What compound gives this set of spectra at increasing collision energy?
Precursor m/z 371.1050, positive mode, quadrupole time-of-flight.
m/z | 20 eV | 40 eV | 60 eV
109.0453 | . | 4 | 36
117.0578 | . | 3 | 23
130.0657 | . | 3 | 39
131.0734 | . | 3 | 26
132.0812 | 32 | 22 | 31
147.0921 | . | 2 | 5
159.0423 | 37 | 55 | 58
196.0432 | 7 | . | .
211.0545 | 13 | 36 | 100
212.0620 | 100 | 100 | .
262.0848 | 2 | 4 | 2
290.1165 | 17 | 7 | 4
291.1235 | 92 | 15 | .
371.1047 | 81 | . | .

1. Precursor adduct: [M+H]+
2. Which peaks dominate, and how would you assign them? 291.1235 C17H16F3N+, 290.1165 C17H15F3N+, 159.0423 C8H6F3+, 132.0812 C9H10N+, 131.0734 C9H9N+, 130.0657 C9H8N+, 117.0578 C8H7N+, 109.0453 C7H6F+
3. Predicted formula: C17H17F3N2O2S
4. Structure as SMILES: NS(=O)(=O)c1ccc2c(c1)N(Cc1ccc(C(F)(F)F)cc1)CCC2
